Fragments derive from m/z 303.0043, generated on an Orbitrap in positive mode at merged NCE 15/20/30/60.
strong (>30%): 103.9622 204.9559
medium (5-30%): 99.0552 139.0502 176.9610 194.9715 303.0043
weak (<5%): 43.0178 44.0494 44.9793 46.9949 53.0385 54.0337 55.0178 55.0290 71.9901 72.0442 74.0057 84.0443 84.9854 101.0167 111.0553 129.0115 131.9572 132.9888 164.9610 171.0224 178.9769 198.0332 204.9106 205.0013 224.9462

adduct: [M+H]+
formula: C9H10N4O2S3
fragments: 204.9559 C5H5N2OS3+, 139.0502 C6H7N2O2+, 99.0552 C4H7N2O+
smiles: CSc1nsc(SCC(=O)Nc2cc(C)on2)n1
